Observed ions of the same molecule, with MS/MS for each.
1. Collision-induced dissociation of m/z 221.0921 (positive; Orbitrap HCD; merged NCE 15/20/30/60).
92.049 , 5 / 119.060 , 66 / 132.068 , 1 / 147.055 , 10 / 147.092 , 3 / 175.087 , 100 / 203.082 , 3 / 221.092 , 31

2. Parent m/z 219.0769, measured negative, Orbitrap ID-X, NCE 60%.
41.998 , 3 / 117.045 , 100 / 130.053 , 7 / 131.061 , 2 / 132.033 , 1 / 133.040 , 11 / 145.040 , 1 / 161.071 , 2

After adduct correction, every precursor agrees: 220.0848 from 221.0921 as [M+H]+, 220.0842 from 219.0769 as [M-H]-.
1. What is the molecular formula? C11H12N2O3
2. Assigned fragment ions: from the [M+H]+ precursor, 203.082 C11H11N2O2+; 175.087 C10H11N2O+; 147.092 C9H11N2+; 147.055 C8H7N2O+; 119.060 C7H7N2+
3. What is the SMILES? CCn1c(=O)n(CC(=O)O)c2ccccc21
